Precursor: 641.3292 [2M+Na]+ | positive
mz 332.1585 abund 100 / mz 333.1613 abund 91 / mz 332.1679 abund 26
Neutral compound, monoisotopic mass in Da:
309.1689
Write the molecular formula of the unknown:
C15H23N3O4
Peak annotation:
332.1585 C15H23N3NaO4+
Which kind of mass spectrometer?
Bruker timsTOF Pro 2
Energy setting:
20 eV
CCS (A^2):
294.6
